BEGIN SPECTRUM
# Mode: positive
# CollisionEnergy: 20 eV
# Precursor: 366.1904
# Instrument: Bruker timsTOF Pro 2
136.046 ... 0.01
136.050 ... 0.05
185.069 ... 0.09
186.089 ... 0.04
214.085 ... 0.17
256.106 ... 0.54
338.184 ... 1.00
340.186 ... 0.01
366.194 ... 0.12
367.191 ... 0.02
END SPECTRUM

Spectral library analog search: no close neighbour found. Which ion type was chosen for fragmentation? [M+Na]+. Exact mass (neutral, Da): 343.2008. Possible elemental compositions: C9H27FN9O2P (+0.7 ppm), C18H25N5O2 (+1.0 ppm), C11H30FN7S2 (+6.9 ppm), C13H23F2N9 (-9.5 ppm); 28 CHNOPSFCl formulas within 10 ppm. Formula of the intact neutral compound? C18H25N5O2. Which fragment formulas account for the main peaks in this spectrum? 338.184 C18H25N3NaO2+; 256.106 C12H15N3NaO2+; 186.089 C10H13NNaO+; 185.069 C9H10N2NaO+; 136.050 C6H6N3O+. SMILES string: C#CCCC1(CCC(=O)NC(C)c2nc(C3CCCCC3)no2)N=N1. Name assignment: 3-[3-(but-3-yn-1-yl)-3H-diazirin-3-yl]-N-[1-(3-cyclohexyl-1,2,4-oxadiazol-5-yl)ethyl]propanamide.
